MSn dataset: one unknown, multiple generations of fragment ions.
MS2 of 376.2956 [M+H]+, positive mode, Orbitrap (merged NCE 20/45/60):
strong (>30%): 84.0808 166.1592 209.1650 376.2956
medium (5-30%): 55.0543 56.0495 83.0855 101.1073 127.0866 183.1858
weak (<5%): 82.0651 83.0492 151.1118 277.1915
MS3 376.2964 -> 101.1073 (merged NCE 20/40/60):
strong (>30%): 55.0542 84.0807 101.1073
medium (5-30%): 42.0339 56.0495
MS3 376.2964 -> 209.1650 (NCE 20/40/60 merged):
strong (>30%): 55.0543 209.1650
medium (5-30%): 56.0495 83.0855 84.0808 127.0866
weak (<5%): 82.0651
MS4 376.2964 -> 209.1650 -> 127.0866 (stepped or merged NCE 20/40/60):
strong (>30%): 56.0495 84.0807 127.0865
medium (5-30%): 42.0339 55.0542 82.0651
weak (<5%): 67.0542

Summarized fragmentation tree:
C22H38N3O2+ -(C17H25NO2)-> C5H13N2+
C22H38N3O2+ -(C10H17NO)-> C12H21N2O+ -(C6H10)-> C6H11N2O+
Question: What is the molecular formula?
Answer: C22H37N3O2
Question: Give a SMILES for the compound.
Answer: O=C(NC1CCN(C2CCCCC2)CC1)NC1C2CCOC2C12CCCC2
